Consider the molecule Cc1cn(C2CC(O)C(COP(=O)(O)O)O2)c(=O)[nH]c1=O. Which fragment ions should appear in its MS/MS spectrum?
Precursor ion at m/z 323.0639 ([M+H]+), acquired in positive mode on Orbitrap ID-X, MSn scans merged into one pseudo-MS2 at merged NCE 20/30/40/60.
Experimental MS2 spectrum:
207.0761 2 C10H11N2O3+
127.0499 7 C5H7N2O2+
81.0331 100 C5H5O+
53.0383 9 C4H5+
